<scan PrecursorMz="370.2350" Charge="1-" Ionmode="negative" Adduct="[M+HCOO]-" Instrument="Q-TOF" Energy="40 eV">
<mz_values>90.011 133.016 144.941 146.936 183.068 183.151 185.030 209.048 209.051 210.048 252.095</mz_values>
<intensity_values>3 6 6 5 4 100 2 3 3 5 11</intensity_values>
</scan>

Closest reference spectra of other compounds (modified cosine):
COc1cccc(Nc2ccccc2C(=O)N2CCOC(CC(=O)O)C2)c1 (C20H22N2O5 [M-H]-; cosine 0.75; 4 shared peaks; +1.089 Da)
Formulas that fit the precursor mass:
C17H31N3O3 (+0.8 ppm), C14H32FN3O4 (-2.7 ppm), C12H32ClN7O (+3.4 ppm), C13H27N9O (+9.0 ppm); 12 CHNOPSFCl formulas within 10 ppm
From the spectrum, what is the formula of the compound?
C17H31N3O3
Best-matching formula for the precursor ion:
C18H32N3O5-
Assign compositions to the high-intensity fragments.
183.151 C10H19N2O-
List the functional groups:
amide, urea
Annotated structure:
C(CNC(=O)NC(C)C1CCCO1)NC(=O)CC1CCCCC1
